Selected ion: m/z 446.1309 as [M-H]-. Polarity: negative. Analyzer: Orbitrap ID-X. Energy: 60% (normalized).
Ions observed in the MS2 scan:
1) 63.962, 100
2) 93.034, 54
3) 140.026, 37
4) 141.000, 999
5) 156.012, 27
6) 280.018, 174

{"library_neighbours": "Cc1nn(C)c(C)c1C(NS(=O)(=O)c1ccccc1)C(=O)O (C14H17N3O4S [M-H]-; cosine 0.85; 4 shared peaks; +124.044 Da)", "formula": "C22H26ClN3O3S", "smiles": "Cc1cc(Cl)ccc1N(CC(=O)NN=C1CCCCCC1)S(=O)(=O)c1ccccc1"}
